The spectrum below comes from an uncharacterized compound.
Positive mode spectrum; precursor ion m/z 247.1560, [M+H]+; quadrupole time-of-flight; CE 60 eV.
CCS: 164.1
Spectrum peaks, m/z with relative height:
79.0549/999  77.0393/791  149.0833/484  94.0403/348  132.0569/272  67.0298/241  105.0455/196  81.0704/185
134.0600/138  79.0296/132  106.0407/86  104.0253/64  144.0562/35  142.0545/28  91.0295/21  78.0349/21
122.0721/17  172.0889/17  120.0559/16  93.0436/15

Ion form [M+H]+; neutral M computed as 247.1560 - 1.0073 = 246.1487.
A 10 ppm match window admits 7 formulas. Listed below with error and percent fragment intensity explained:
C10H19FN4O2 -2.0 ppm, 83%
C13H18N4O +2.7 ppm, 100%
C11H23N2O2P -4.0 ppm, 68%
C13H26S2 +4.6 ppm, 5%
C12H23ClN2O -4.7 ppm, 38%
Highest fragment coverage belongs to C13H18N4O, which deviates by +2.7 ppm and has RDBE 7.
Consistent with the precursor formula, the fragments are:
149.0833 C7H9N4+, loss of C6H10O
132.0569 C7H6N3+, loss of C6H13NO
105.0455 C6H5N2+, loss of C7H14N2O
79.0549 C6H7+, loss of C7H12N4O
77.0393 C6H5+, loss of C7H14N4O
Q: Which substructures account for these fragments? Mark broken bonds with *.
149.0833 *Nc1cc(C#N)nc(CC)n1
132.0569 *c1cc(C#N)nc(CC)n1
105.0455 *c1cc(*)nc(CC)n1
79.0549 *CC1(C(*)C)CC1
The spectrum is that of 2-ethyl-6-({1-[1-(hydroxymethyl)cyclopropyl]ethyl}amino)pyrimidine-4-carbonitrile, C13H18N4O, SMILES CCc1nc(C#N)cc(NC(C)C2(CO)CC2)n1.
